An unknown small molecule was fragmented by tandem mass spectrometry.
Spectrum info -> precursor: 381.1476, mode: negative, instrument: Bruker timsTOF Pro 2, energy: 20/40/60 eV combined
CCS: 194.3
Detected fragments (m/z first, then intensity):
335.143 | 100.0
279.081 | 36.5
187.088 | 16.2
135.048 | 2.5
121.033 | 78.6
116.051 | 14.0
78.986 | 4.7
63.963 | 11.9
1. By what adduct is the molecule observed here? [M+HCOO]-
2. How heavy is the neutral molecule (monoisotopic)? 336.1508
3. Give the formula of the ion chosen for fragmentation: C18H25N2O5S-
4. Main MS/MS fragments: 335.143 C17H23N2O3S-; 279.081 C13H15N2O3S-; 187.088 C11H11N2O-; 121.033 C4H9O2S-; 116.051 C8H6N-; 78.986 CH3O2S-; 63.963 O2S-
5. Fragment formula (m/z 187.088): C11H11N2O-
6. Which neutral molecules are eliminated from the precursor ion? CH2O2 (formic acid from the adduct) to 335.143
7. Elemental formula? C17H24N2O3S
8. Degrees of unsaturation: 7
9. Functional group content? amide, sulfone, benzene ring, indole
10. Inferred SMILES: CC(C)(C)S(=O)(=O)CCNC(=O)CCn1ccc2ccccc21
